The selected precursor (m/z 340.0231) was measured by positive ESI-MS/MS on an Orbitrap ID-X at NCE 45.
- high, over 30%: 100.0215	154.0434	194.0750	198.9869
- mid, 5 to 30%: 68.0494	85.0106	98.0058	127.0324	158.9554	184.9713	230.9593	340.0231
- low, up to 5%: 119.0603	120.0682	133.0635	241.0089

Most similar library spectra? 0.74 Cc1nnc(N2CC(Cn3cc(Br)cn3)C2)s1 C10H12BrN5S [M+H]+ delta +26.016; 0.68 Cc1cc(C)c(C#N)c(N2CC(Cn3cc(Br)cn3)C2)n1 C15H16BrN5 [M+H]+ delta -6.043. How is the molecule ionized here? [M+H]+. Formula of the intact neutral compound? C12H14BrN5S. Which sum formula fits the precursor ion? C12H15BrN5S+. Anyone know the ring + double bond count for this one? 8. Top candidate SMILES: Brc1cnn(CC2CN(c3nc(C4CC4)ns3)C2)c1.
